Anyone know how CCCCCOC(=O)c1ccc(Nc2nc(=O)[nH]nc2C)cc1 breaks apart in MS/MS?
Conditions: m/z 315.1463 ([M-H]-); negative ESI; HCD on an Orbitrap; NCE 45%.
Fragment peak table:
41.998 100 CNO-
129.058 7 C9H7N-
135.032 7
161.035 9
173.047 12
174.055 9 C10H8NO2-
203.126 14
206.118 22 C12H16NO2-
231.113 23
244.133 51
245.067 13 C11H9N4O3-
315.145 28 C16H19N4O3-
